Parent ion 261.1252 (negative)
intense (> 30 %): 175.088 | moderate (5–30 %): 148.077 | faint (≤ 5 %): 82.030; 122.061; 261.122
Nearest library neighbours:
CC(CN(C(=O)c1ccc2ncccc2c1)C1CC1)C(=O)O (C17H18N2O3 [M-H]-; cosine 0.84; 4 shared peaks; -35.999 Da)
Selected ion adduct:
[M-H]-
Formulas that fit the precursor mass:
C7H18N8OS (+0.2 ppm), C14H18N2O3 (+2.8 ppm), C12H23O4P (-3.5 ppm), C12H15FN6 (-6.7 ppm), C7H15FN8O2 (+8.7 ppm); 13 CHNOPSFCl formulas within 10 ppm
Best-fit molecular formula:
C14H18N2O3
Which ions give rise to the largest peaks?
175.088 C10H11N2O-
Functional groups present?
carboxylic acid, amide, pyridine
Predicted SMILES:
C1(N(CC(C)C(=O)O)C(=O)c2cccc(C)n2)CC1
Instrument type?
Bruker timsTOF Pro 2
CE:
20/40 eV combined
CCS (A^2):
165.6
